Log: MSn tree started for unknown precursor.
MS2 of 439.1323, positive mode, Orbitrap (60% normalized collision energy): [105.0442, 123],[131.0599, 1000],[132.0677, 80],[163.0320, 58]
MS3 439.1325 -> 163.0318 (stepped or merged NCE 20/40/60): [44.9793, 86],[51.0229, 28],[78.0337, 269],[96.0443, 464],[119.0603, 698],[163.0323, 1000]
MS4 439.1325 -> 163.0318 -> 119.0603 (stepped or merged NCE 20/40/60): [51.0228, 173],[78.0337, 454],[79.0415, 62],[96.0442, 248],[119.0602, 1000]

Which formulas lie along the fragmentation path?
C24H19N6OS+ -(C16H12N4O)-> C8H7N2S+ -(CS)-> C7H7N2+
Adduct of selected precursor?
[M+H]+
Suggest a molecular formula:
C24H18N6OS
Proposed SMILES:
COc1ccc(-c2nc3ccccc3c3nnc(SCc4cn5ccccc5n4)n23)cc1
Name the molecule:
3-[({IMIDAZO[1,2-A]PYRIDIN-2-YL}METHYL)SULFANYL]-5-(4-METHOXYPHENYL)-[1,2,4]TRIAZOLO[4,3-C]QUINAZOLINE
